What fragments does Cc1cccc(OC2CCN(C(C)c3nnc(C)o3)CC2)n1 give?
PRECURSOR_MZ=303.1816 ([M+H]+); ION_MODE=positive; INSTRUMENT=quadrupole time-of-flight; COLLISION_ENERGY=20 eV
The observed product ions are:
110.0973 100
153.1029 13
194.1293 54
219.1498 99
